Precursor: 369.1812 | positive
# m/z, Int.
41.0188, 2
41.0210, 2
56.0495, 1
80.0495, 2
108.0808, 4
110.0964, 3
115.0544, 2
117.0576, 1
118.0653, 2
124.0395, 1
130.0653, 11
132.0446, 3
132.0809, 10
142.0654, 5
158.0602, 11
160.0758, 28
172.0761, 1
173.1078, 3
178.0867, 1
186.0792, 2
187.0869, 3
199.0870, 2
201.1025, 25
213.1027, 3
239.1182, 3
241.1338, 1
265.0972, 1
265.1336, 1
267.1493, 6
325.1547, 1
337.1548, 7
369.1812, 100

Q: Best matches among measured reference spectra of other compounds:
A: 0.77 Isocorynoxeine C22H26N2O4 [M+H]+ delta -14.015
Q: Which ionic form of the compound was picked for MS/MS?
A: [M+H]+
Q: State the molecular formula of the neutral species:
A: C21H24N2O4
Q: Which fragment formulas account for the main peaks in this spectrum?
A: 337.1548 C20H21N2O3+, 267.1493 C17H19N2O+, 201.1025 C12H13N2O+, 160.0758 C10H10NO+, 158.0602 C10H8NO+, 142.0654 C10H8N+, 132.0809 C9H10N+, 130.0653 C9H8N+
Q: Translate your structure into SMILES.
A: C1(=O)Nc2ccccc2C12CCN1CC3C(C)OC=C(C(=O)OC)C3CC12
Q: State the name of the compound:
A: Uncarine A
Q: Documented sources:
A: Uncaria tomentosa, Mitragyna speciosa, Mitragyna parvifolia, Uncaria macrophylla and others
Q: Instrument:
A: Orbitrap ID-X
Q: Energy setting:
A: merged NCE 20/45/60
